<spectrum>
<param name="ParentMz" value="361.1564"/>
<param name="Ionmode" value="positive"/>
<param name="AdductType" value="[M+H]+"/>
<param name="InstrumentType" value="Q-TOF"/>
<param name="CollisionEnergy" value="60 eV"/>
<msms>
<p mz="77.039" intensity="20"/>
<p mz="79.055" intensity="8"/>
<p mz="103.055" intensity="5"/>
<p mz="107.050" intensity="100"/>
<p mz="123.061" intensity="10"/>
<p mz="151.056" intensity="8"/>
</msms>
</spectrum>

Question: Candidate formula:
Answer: C19H21FN2O4
Question: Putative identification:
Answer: 1-[2-(6-fluoro-2,4-dihydro-1,3-benzodioxin-8-yl)ethyl]-3-[(3-hydroxyphenyl)methyl]-3-methylurea
Question: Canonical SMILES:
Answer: CN(Cc1cccc(O)c1)C(=O)NCCc1cc(F)cc2c1OCOC2
